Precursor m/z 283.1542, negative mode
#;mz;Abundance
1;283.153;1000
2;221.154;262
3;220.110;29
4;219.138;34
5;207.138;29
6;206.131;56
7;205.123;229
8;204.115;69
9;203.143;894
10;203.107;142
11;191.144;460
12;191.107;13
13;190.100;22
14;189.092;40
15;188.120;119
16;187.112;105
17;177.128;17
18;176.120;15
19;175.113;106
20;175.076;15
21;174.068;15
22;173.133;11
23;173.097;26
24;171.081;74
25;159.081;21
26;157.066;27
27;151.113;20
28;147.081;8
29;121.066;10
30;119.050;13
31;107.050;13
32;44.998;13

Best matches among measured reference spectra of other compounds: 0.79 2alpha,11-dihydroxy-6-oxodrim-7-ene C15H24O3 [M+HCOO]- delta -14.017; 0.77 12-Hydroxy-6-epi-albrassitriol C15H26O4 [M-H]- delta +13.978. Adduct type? [M-H]-. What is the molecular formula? C15H24O5. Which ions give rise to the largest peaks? 221.154 C14H21O2-, 203.143 C14H19O-, 191.144 C13H19O-. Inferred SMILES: C1=C(CO)C(O)(C(=O)O)C2(C)CCCC(C)(C)C2C1O. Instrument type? Orbitrap ID-X, MSn scans merged into one pseudo-MS2. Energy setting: stepped or merged NCE 20/40/45/60.
